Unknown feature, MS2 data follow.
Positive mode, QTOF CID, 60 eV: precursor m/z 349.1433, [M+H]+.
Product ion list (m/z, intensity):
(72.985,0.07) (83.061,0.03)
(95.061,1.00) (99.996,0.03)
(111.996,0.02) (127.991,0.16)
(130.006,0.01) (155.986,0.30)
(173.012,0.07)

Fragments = 173.012 C6H6ClN2O2+, 155.986 C6H3ClNO2+, 127.991 C5H3ClNO+, 95.061 C5H7N2+
Formula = C17H21ClN4O2
Rdbe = 9
Smiles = Cc1[nH]cnc1CNC(=O)c1cnc(OC2CCCCC2)c(Cl)c1
